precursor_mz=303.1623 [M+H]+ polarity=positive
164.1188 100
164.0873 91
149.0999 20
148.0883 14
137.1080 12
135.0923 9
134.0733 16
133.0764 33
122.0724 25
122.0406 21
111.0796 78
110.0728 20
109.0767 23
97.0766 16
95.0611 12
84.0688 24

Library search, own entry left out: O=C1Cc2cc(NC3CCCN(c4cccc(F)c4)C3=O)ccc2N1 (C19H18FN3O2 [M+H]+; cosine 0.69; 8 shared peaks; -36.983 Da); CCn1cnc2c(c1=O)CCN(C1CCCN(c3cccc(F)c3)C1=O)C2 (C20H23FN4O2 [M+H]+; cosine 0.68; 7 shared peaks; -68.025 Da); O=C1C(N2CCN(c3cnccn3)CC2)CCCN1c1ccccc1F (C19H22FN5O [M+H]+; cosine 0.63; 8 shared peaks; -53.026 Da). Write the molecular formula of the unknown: C16H19FN4O. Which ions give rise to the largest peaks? 164.1188 C9H14N3+; 164.0873 C10H11FN+; 133.0764 C8H9N2+. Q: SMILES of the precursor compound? Cc1c(NC2CCCN(c3ccccc3F)C2=O)cnn1C. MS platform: Bruker timsTOF Pro 2. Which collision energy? 40 eV. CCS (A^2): 173.7.
